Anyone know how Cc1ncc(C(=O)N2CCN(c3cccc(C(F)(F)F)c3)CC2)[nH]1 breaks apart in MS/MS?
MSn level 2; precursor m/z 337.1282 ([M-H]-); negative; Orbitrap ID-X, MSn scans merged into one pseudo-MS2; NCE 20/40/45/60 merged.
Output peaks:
#1 m/z:337.1281 rel_int:1.000 id:C16H16F3N4O-
#2 m/z:160.0378 rel_int:0.834 id:C7H5F3N-
#3 m/z:81.0455 rel_int:0.399 id:C4H5N2-
#4 m/z:268.0701 rel_int:0.191
#5 m/z:120.0255 rel_int:0.142 id:C7H3FN-
#6 m/z:150.0670 rel_int:0.105 id:C7H8N3O-
#7 m/z:229.0953 rel_int:0.081 id:C11H12F3N2-
#8 m/z:41.9981 rel_int:0.073 id:CNO-
#9 m/z:161.0219 rel_int:0.044
#10 m/z:100.0193 rel_int:0.042
#11 m/z:165.0457 rel_int:0.036
#12 m/z:185.0516 rel_int:0.029
#13 m/z:68.9957 rel_int:0.026 id:CF3-
#14 m/z:73.0083 rel_int:0.020 id:C6H-
